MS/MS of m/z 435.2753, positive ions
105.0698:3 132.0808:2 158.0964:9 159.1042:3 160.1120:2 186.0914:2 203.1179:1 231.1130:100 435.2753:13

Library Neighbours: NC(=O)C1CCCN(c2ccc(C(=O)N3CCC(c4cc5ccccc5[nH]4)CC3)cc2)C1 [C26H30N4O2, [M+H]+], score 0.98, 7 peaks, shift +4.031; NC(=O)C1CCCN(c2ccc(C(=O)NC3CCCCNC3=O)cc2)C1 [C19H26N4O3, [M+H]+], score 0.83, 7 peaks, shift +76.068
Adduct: [M+H]+
Formula: C26H34N4O2
Smiles: NC(=O)C1CCCN(c2ccc(C(=O)NC3CCN(CCc4ccccc4)CC3)cc2)C1
Instrument: Orbitrap ID-X
Collision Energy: NCE 20/30/45/60 merged
